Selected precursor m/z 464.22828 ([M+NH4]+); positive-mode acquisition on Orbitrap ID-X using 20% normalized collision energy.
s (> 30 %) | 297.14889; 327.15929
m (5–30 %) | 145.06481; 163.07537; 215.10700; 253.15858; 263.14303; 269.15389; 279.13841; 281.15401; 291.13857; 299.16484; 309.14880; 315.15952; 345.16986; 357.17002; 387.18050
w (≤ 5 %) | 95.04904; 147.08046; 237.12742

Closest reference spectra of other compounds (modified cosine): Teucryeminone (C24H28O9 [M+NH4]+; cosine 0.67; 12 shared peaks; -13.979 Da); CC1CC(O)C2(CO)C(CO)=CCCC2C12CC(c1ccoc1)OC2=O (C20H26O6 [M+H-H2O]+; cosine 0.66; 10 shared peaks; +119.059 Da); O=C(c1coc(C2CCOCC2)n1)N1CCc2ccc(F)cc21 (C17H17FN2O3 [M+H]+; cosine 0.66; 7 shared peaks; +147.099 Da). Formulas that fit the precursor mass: C17H30N6O6S (-0.7 ppm), C24H30O8 (+0.9 ppm), C20H29F3N4O2S (-4.2 ppm); 94 CHNOPSFCl formulas within 5 ppm. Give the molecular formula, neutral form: C24H30O8. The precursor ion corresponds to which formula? C24H34NO8+. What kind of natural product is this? Terpenoids; Diterpenoids; Colensane and Clerodane diterpenoids. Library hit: Gnaphalidin. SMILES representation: CC(=O)OCC12C(=O)CC(C)C3(CC(c4ccoc4)OC3OC(C)=O)C1CCCC21CO1.
